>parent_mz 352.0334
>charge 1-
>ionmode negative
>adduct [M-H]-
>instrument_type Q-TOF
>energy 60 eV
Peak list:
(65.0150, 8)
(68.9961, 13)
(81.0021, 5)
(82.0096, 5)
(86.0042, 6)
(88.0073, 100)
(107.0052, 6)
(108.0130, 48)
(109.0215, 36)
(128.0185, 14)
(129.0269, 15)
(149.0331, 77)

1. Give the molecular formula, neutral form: C10H10F3N5O4S
2. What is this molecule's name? 1-methyl-4-[1-(2,2,2-trifluoroethyl)-1H-pyrazole-4-sulfonamido]-1H-pyrazole-5-carboxylic acid
3. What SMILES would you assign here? Cn1ncc(NS(=O)(=O)c2cnn(CC(F)(F)F)c2)c1C(=O)O
